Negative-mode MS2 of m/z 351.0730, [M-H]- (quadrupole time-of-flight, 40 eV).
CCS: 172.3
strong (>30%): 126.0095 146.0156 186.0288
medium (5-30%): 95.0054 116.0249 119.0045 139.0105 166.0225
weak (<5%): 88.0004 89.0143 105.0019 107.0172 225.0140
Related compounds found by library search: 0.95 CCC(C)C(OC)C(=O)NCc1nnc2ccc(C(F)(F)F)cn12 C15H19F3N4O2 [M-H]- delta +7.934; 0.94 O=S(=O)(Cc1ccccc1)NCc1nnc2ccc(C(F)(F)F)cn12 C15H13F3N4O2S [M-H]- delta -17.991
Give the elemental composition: C12H15F3N4O3S
Main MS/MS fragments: 186.0288 C7H3F3N3-, 166.0225 C7H2F2N3-, 146.0156 C7HFN3-
Substructures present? methoxy; sulfonamide; pyridine; trifluoromethyl
Proper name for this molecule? 2-methoxy-N-{[6-(trifluoromethyl)-[1,2,4]triazolo[4,3-a]pyridin-3-yl]methyl}propane-1-sulfonamide
Annotation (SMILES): COC(C)CS(=O)(=O)NCc1nnc2ccc(C(F)(F)F)cn12
